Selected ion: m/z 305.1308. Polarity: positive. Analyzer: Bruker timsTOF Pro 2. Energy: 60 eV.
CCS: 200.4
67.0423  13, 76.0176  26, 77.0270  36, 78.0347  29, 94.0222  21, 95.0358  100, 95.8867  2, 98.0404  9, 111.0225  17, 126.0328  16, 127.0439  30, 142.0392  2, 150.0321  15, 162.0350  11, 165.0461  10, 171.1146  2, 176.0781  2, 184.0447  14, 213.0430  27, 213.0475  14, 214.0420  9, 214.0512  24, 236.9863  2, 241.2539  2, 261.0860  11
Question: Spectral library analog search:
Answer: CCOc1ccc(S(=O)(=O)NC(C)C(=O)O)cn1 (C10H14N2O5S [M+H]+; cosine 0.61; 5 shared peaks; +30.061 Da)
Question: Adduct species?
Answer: [M+H]+
Question: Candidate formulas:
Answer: C15H22ClFO3 (-2.1 ppm), C16H17FN2O3 (+4.0 ppm), C12H21F4O2P (+6.6 ppm); 44 CHNOPSFCl formulas within 10 ppm
Question: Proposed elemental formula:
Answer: C16H17FN2O3
Question: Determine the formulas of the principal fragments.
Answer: 214.0512 C12H8NO3+, 213.0475 C12H6FN2O+, 184.0447 C11H5FN2+, 127.0439 C6H6FNO+, 95.0358 C5H5NO+, 94.0222 C6H3F+, 76.0176 C5H2N+, 67.0423 C4H5N+
Question: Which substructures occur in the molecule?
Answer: amide, benzene ring, pyridine, aryl fluoride
Question: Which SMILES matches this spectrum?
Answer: O=c1cc(C(=O)Nc2ccc(F)cc2OC(C)(C)C)cc[nH]1
Question: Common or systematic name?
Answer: N-[2-(tert-butoxy)-4-fluorophenyl]-2-oxo-1,2-dihydropyridine-4-carboxamide
